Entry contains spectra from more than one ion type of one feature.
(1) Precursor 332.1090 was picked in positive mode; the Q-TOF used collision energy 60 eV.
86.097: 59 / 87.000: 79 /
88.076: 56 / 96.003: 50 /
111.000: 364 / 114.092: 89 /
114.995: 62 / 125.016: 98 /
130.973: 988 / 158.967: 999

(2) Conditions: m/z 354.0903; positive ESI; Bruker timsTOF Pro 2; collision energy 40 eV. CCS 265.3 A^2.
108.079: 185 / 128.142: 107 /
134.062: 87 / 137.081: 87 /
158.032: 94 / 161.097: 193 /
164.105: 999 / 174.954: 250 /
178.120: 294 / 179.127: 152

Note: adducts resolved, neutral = 331.1017 from 332.1090 as [M+H]+, 331.1011 from 354.0903 as [M+Na]+.
FORMULA: C15H22ClNO3S
FRAGMENTS: from the [M+H]+ precursor, 158.967 C6H4ClOS+; 130.973 C5H4ClS+; 125.016 C7H6Cl+; 114.092 C6H12NO+; 111.000 C6H4Cl+
SMILES: CC(C)C(C)NC(=O)C(C)(C)S(=O)(=O)c1ccc(Cl)cc1
